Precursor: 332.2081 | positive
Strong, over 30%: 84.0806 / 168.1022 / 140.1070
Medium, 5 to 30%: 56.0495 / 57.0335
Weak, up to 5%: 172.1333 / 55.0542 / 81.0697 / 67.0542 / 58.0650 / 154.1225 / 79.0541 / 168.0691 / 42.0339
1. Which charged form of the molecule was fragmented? [M+H]+
2. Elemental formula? C17H25N5O2
3. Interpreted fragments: 168.1022 C9H14NO2+; 140.1070 C8H14NO+; 84.0806 C5H10N+; 57.0335 C3H5O+; 56.0495 C3H6N+
4. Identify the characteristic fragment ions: 84.0806 = tetrahydropyridinium (piperidine type)
5. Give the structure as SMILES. CCC(=O)N1CCCCC1C(=O)N1CCN(c2ncccn2)CC1
6. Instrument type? Orbitrap ID-X, MSn scans merged into one pseudo-MS2
7. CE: NCE 15/20/40/60 merged
